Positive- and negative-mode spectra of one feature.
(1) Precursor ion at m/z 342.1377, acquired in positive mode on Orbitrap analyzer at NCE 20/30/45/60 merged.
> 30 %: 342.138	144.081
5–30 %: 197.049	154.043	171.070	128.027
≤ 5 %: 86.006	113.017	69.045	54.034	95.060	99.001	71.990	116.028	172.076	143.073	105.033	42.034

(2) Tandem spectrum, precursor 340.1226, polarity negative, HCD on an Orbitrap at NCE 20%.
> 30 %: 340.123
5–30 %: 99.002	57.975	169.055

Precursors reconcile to 341.1304 from 342.1377 as [M+H]+; 341.1299 from 340.1226 as [M-H]-.
1. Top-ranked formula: C17H19N5OS
2. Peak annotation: from the [M-H]- precursor, 169.055 C6H9N4S-, 99.002 C3H3N2S-
3. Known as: N-[1-(5-methyl-1,3,4-thiadiazol-2-yl)azetidin-3-yl]-2-(1-methyl-1H-indol-3-yl)acetamide
4. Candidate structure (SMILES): c12ccccc1c(CC(=O)NC1CN(c3nnc(C)s3)C1)cn2C
